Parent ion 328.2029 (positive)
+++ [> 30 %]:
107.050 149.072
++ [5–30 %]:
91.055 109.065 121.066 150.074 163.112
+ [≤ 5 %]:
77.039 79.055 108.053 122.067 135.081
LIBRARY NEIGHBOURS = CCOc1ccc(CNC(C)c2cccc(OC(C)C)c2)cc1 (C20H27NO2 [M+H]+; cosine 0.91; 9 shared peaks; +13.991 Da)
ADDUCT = [M+H]+
NEUTRAL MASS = 327.1947
FORMULA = C19H25N3O2
GROUPS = amide, benzene ring, pyrazole
SMILES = C(C)(C)COc1ccccc1CNC(=O)c1cnn2c1CCCC2
INSTRUMENT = Bruker timsTOF Pro 2
COLLISION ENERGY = 40 eV
CCS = 182.6
